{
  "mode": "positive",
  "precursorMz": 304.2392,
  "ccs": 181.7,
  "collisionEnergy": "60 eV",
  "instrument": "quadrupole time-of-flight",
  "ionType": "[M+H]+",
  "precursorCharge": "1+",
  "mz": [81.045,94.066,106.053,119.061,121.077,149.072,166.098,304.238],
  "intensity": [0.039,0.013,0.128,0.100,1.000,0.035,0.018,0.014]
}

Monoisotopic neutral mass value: 303.2311
Molecular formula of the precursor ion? C18H30N3O+
Identify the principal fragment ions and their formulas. 149.072 C8H9N2O+, 121.077 C7H9N2+, 119.061 C7H7N2+, 106.053 C6H6N2+, 81.045 C4H5N2+
Formula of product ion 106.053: C6H6N2+
What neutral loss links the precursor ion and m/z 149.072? C10H21N
Formula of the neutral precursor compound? C18H29N3O
Number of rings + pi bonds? 6
What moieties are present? amide, imidazole
Proposed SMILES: C1c2nccn2CCC1C(=O)NCC(C)(C)C1CCCCC1
